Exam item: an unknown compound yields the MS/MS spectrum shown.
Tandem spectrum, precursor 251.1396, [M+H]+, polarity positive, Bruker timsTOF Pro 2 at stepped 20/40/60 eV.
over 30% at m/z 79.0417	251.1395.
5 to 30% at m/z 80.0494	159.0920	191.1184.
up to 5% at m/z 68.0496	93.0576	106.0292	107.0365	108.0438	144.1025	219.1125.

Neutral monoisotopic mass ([M+H]+): 251.1396 - 1.0073 = 250.1323 Da
Considering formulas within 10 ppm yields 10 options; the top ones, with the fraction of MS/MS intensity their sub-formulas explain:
C13H18N2O3 +2.3 ppm, 98%
C11H20F2N2S +3.2 ppm, 67%
C7H19N6O2P +6.4 ppm, 98%
C11H15FN6 -7.6 ppm, 77%
Parsimony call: C13H18N2O3 (+2.3 ppm, RDBE 6) beats C7H19N6O2P, which covers the fragments equally but needs more heteroatom kinds.
Peak-by-peak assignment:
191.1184 C11H15N2O+, loss of C2H4O2
159.0920 C10H11N2+, loss of C3H8O3
107.0365 C6H5NO+, loss of C7H14NO2
80.0494 C5H6N+, loss of C8H13NO3
79.0417 C5H5N+, loss of C8H14NO3
Bond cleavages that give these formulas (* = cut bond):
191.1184 *CC1CC(*)CN1C(=O)c1ccncc1
107.0365 *C(=O)c1ccncc1
80.0494 *c1ccncc1
79.0417 *c1ccncc1
Formula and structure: C13H18N2O3; COCC1CC(OC)CN1C(=O)c1ccncc1
Stereochemistry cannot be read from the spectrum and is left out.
